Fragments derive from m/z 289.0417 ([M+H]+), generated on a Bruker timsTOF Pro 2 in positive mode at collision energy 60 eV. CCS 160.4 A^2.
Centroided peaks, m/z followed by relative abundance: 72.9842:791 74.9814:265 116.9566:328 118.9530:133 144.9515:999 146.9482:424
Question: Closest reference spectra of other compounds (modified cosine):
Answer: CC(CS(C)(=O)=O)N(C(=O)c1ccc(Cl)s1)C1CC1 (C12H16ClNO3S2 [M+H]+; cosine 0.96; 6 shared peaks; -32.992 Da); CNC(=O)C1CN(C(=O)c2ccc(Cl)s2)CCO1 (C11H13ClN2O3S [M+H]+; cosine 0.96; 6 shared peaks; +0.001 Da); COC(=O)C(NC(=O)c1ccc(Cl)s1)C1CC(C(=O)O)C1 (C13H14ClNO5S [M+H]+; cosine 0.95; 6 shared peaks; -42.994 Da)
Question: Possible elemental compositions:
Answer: C14H6F2N2O3 (-0.8 ppm), C11H13ClN2O3S (+3.1 ppm), C7H17N2O4PS2 (-8.0 ppm), C12H8N4O3S (+9.4 ppm); 58 CHNOPSFCl formulas within 10 ppm
Question: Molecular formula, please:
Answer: C11H13ClN2O3S
Question: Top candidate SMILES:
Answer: NC(=O)C1(O)CCN(C(=O)c2ccc(Cl)s2)CC1
